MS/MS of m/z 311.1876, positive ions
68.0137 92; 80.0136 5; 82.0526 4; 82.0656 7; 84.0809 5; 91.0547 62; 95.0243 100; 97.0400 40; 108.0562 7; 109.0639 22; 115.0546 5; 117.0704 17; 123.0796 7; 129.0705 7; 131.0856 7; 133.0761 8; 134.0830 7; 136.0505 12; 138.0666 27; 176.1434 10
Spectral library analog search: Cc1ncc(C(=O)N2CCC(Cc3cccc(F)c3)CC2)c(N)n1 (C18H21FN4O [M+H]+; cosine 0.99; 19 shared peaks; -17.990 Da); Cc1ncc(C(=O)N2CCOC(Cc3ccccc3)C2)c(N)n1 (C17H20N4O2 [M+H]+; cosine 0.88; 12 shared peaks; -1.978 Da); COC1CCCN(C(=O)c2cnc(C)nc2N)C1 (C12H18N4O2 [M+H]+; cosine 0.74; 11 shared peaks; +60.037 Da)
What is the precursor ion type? [M+H]+
What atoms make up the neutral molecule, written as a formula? C18H22N4O
What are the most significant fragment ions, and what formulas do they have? 138.0666 C6H8N3O+, 91.0547 C7H7+, 68.0137 C3H2NO+
Which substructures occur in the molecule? amide, benzene ring, piperidine, pyrimidine
Predicted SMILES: Cc1ncc(C(=O)N2CCC(Cc3ccccc3)CC2)c(N)n1
Which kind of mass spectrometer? Bruker timsTOF Pro 2
CE: 60 eV
CCS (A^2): 183.0
